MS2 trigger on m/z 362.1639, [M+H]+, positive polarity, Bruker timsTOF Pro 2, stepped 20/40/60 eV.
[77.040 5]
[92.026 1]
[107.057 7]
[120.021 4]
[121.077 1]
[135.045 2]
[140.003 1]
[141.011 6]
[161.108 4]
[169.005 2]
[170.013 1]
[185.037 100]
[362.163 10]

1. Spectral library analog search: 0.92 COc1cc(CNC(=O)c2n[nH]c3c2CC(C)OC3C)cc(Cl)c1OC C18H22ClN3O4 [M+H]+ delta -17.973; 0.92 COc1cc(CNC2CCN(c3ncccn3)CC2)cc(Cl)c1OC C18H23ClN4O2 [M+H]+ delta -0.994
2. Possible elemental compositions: C11H26Cl2FN7O (+1.7 ppm), C19H24ClN3O2 (+2.5 ppm), C14H24FN5O3S (-4.9 ppm), C11H25F2N5O4S (-8.1 ppm); 68 CHNOPSFCl formulas within 10 ppm
3. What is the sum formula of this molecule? C19H24ClN3O2
4. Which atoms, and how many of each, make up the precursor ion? C19H25ClN3O2+
5. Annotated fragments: 185.037 C9H10ClO2+, 141.011 C7H6ClO+, 77.040 C6H5+
6. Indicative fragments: 77.040 = phenyl
7. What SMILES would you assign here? COc1cc(CNC2CCN(c3ccccn3)CC2)cc(Cl)c1OC
